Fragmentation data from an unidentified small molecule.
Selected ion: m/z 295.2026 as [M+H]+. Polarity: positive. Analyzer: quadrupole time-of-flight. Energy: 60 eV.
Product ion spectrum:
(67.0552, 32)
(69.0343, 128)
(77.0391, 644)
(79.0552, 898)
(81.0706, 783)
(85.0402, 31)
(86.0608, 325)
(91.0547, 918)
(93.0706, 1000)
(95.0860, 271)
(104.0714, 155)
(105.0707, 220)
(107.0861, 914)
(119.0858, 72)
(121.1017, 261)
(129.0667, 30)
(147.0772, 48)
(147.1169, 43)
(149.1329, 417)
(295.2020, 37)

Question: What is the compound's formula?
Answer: C16H26N2O3
Question: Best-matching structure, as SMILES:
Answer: O=C(NCC1C2CC3CC(C2)CC1C3)NC1COCC1O
Question: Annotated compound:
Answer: rac-1-[(adamantan-2-yl)methyl]-3-[(3R,4S)-4-hydroxyoxolan-3-yl]urea
